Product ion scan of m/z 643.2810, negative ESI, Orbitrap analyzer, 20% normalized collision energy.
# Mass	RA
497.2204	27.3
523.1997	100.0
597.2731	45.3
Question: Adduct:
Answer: [M+HCOO]-
Question: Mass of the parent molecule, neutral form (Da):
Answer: 598.2825
Question: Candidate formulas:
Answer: C31H42N4O6S (+0.5 ppm), C28H43FN4O7S (-1.4 ppm), C32H35FN8O3 (+2.0 ppm), C39H41ClF2O (+2.3 ppm), C19H44ClFN8O10 (-4.2 ppm); 260 CHNOPSFCl formulas within 5 ppm
Question: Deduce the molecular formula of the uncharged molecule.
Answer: C31H42N4O6S
Question: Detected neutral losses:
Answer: CH2O2 (formic acid from the adduct) to 597.2731
Question: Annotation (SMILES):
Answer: CC(C(=O)NC(C(=O)N1CCCC1c1nc(C(=O)c2cccc(O)c2)cs1)C1CCCCC1)N(C)C(=O)OC(C)(C)C
Question: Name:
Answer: cIAP1 ligand 1
